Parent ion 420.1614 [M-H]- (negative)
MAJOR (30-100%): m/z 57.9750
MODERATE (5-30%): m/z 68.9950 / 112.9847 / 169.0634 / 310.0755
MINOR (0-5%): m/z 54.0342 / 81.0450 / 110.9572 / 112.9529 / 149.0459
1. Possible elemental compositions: C21H23N7OS (+0.5 ppm), C15H33FNO7PS (-3.0 ppm), C19H28N5O2PS (-3.5 ppm), C20H27N3O5S (+3.6 ppm); 69 CHNOPSFCl formulas within 5 ppm
2. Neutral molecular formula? C21H23N7OS
3. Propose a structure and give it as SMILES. Cc1cccc(-c2nc3sc(N4CCCCC4)nn3c2NC(=O)c2ccnn2C)c1
4. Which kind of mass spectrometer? Orbitrap ID-X
5. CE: 45% (normalized)
